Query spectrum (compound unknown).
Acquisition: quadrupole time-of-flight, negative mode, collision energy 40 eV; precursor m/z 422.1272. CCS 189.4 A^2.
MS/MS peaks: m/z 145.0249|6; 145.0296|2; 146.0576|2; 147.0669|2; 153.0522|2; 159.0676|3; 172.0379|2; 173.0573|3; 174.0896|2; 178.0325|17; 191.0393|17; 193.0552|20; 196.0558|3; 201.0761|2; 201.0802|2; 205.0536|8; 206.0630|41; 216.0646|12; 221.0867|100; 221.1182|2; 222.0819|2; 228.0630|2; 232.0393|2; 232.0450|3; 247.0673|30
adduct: [M-H]-
formula: C19H20F3N5OS
smiles: CSc1nc2nc(C)c(CCC(=O)NCc3cccc(C(F)(F)F)c3)c(C)n2n1
